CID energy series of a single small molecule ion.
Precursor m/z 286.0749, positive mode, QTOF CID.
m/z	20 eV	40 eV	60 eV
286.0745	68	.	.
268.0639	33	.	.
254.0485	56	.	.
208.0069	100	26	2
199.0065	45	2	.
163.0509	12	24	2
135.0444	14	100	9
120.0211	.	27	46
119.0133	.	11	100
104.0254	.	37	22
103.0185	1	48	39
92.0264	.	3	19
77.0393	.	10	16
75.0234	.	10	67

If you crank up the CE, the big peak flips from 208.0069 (C9H6NO3S+) to 119.0133 (C7H3O2+).
ADDUCT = [M+H]+
FRAGMENTS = 268.0639 C12H14NO4S+, 254.0485 C11H12NO4S+, 208.0069 C9H6NO3S+, 199.0065 C8H7O4S+, 135.0444 C8H7O2+, 120.0211 C7H4O2+, 119.0133 C7H3O2+, 104.0254 C7H4O+
FORMULA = C12H15NO5S
SMILES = O=S(=O)(CC(=O)NCC)c1ccc(C(=O)OC)cc1
